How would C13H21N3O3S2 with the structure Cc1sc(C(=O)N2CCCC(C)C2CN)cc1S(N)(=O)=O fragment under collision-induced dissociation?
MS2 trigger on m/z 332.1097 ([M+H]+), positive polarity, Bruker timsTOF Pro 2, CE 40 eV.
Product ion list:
s, above 30% of base peak: 203.979 [C6H6NO3S2+], 315.084 [C13H19N2O3S2+]
m, 5-30%: 94.995 [C5H3S+], 95.086 [C7H11+], 112.113 [C7H14N+], 186.953 [C6H3O3S2+]
w, below 5%: 83.086 [C6H11+], 122.991 [C6H3OS+], 158.958 [C5H3O2S2+], 221.005 [C6H9N2O3S2+], 250.091, 332.112 [C13H22N3O3S2+]
CCS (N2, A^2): 183.9
